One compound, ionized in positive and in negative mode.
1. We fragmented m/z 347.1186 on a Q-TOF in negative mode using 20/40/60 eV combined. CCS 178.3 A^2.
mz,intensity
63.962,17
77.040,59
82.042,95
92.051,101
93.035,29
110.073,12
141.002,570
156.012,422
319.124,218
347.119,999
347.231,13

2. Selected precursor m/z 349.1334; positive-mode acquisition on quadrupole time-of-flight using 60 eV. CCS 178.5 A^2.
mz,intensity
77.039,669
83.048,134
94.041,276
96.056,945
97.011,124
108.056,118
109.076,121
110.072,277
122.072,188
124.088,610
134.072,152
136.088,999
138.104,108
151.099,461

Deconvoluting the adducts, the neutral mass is 348.1259 from 347.1186 as [M-H]-, 348.1261 from 349.1334 as [M+H]+.
FORMULA: C16H20N4O3S
FRAGMENTS: from the [M+H]+ precursor, 151.099 C7H11N4+; 136.088 C7H10N3+; 124.088 C6H10N3+; 96.056 C4H6N3+; 77.039 C6H5+
SMILES: CCn1nccc1N1CCCC(NS(=O)(=O)c2ccccc2)C1=O
